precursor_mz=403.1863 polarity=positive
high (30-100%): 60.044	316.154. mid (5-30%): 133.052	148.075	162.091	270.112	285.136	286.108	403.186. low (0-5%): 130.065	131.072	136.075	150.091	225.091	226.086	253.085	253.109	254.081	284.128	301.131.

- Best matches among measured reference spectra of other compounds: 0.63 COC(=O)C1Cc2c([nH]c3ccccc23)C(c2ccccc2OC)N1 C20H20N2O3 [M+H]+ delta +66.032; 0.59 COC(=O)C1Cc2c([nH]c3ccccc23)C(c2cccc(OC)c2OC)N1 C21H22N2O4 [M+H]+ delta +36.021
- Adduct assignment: [M+H]+
- Formula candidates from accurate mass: C21H26N2O6 (-0.2 ppm), C30H23F (+1.6 ppm), C20H31ClO6 (-4.7 ppm); 59 CHNOPSFCl formulas within 5 ppm
- Identify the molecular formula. C21H26N2O6
- What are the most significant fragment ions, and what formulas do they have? 316.154 C18H22NO4+; 148.075 C9H10NO+; 60.044 C2H6NO+
- Likely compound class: Stilbenes
- Resolved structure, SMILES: COc1ccc(C=Cc2cc(OC)c(OC)c(OC)c2)cc1NC(=O)C(N)CO
- Compound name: Ombrabulin
- MS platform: Orbitrap ID-X
- CE: stepped or merged NCE 20/30/60
